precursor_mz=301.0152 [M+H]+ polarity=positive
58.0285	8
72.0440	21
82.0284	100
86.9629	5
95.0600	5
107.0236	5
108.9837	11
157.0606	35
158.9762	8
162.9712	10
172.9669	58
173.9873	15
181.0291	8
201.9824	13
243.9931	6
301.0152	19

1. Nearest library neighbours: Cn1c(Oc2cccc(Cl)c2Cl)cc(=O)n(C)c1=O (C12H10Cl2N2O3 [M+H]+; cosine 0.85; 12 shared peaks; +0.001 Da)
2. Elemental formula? C12H10Cl2N2O3
3. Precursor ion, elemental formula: C12H11Cl2N2O3+
4. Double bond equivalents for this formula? 8
5. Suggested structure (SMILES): Cn1c(Oc2ccc(Cl)c(Cl)c2)cc(=O)n(C)c1=O
6. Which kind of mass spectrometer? Orbitrap ID-X
7. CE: NCE 60
